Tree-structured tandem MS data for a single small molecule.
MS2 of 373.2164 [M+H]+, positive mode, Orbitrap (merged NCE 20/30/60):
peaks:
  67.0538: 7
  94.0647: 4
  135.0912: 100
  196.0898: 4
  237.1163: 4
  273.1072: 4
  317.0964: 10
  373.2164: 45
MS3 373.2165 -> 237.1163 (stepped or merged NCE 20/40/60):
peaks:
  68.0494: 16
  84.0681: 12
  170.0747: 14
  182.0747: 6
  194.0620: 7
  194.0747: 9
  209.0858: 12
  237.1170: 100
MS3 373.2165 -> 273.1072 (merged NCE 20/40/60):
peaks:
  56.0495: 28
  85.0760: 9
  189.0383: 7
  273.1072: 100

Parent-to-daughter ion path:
C19H29N6S+ -(C8H12N2)-> C11H17N4S+
Chemical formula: C19H28N6S. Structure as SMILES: CSc1nc(C)c(C)c(N2CCN(Cc3c4c(nn3C)CCC4)CC2)n1.
